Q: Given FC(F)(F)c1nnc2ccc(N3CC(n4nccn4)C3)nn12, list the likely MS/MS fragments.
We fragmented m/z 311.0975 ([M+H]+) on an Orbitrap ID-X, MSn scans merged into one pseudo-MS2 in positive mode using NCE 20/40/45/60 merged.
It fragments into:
[311.0973; 50% C11H10F3N8+ | 269.0492; 22% | 216.0492; 100% C7H5F3N5+ | 189.0381; 14% C6H4F3N4+ | 187.0425; 21% | 184.0429; 17% C6H4F2N5+ | 141.0257; 77% | 121.0508; 17% C5H5N4+ | 90.0149; 31% | 64.0181; 22% | 52.0181; 13% C3H2N+]
